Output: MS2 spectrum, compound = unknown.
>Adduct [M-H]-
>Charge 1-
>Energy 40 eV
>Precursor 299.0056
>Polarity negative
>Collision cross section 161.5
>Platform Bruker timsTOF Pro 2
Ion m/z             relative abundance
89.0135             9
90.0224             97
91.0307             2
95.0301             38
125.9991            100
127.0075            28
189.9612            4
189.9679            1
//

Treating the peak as [M-H]- leaves a neutral of 299.0056 + 1.0073 = 300.0129 Da.
78 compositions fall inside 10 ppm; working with C12H10ClFN2O2S (-2.3 ppm; RDBE 8).
Main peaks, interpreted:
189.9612 C5H3ClN2O2S-, loss of C7H6F
95.0301 C6H4F-, loss of C6H5ClN2O2S
90.0224 C5H2N2-, loss of C7H7ClFO2S
89.0135 C5HN2-, loss of C7H8ClFO2S
Substructure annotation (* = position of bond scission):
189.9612 *S(=O)(=O)Nc1cc(Cl)ccn1
95.0301 *c1cccc(F)c1
90.0224 *Nc1cc(*)ccn1
89.0135 *Nc1cc(*)ccn1
The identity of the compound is O=S(=O)(Cc1cccc(F)c1)Nc1cc(Cl)ccn1, formula C12H10ClFN2O2S.
